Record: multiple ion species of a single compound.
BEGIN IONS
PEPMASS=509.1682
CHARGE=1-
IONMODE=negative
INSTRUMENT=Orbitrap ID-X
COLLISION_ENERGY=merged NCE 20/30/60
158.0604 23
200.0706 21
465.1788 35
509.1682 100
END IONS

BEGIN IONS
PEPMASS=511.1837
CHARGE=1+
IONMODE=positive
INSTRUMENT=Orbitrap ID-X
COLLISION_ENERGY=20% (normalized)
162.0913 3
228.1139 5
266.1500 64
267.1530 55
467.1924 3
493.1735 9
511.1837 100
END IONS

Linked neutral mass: 510.1755 from 509.1682 as [M-H]-; 510.1764 from 511.1837 as [M+H]+
formula: C28H25F3N2O4
fragments: from the [M-H]- precursor, 465.1788 C27H24F3N2O2-, 200.0706 C12H10NO2-, 158.0604 C10H8NO-
smiles: COc1ccc2nccc(C(=O)CCC3CCN(CC#Cc4cc(F)cc(F)c4F)CC3C(=O)O)c2c1
